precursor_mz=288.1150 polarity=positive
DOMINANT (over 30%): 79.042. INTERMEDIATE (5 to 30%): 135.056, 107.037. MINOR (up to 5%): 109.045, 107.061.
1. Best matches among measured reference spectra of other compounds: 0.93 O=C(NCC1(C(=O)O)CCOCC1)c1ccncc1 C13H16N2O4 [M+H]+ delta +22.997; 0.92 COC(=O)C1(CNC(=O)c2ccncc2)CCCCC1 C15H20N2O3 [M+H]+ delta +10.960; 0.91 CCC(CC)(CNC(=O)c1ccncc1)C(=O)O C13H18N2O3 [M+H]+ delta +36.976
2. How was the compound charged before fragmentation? [M+H]+
3. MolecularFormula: C15H14FN3O2
4. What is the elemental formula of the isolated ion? C15H15FN3O2+
5. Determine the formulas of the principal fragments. 107.037 C6H5NO+; 79.042 C5H5N+
6. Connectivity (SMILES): O=C(CNC(=O)c1ccncc1)NCc1cccc(F)c1
7. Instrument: Bruker timsTOF Pro 2
8. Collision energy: 60 eV
9. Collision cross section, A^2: 179.8
